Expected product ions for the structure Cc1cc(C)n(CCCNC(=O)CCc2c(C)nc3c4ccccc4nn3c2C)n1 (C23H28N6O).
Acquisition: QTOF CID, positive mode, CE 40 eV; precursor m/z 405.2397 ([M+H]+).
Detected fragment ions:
strong (>30%): 137.1077 [C8H13N2+] 210.1028 [C13H12N3+] 252.1135 [C15H14N3O+] 309.1713 [C18H21N4O+]
medium (5-30%): 100.0759 [C5H10NO+] 281.1397 [C16H17N4O+] 387.2290 [C23H27N6+] 405.2399 [C23H29N6O+]
weak (<5%): 109.0763 [C6H9N2+] 154.1341 [C8H16N3+] 158.0720 [C9H8N3+] 176.1079 224.1184 [C14H14N3+] 291.1606 [C18H19N4+]
